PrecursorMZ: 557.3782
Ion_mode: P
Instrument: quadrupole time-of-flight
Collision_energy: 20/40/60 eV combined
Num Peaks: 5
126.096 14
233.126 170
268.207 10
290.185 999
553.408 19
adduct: [2M+Na]+
formula: C14H25N3O2
groups: amide; tertiary amine; piperidine
smiles: CCN1CCC1C(=O)N(C)C1CCCN(C(C)=O)C1
